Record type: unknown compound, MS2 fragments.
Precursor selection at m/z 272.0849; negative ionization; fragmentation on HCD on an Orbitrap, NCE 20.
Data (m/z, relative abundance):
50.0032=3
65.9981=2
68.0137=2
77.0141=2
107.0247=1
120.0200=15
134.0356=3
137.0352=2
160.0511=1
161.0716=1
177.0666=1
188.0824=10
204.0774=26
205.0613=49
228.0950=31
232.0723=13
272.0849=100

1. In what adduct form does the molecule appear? [M-H]-
2. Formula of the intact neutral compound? C11H13F2N3O3
3. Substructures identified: carboxylic acid, amide, piperidine, pyrazole
4. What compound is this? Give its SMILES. O=C(O)C1CCCN(C(=O)c2cnn(C(F)F)c2)C1
